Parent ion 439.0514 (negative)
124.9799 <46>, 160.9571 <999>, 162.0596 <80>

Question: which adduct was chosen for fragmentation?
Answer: [M+HCOO]-
Question: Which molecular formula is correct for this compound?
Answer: C15H20Cl2N2O4S
Question: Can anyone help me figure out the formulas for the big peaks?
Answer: 162.0596 C6H12NO2S-, 160.9571 C6H3Cl2O-, 124.9799 C6H2ClO-
Question: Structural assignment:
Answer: CC1CCN(C(=O)NCCOc2ccc(Cl)c(Cl)c2)CCS1(=O)=O
Question: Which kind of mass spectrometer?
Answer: Bruker timsTOF Pro 2
Question: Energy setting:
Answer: 40 eV
Question: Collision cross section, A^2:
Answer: 196.8
